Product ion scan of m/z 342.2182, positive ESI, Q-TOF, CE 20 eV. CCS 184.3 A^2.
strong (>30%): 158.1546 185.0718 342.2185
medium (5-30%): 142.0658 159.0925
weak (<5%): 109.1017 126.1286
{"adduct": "[M+H]+", "formula": "C20H27N3O2", "smiles": "COCCC1(CNC(=O)NCc2cccc3cccnc23)CCCC1", "name": "3-{[1-(2-methoxyethyl)cyclopentyl]methyl}-1-[(quinolin-8-yl)methyl]urea"}
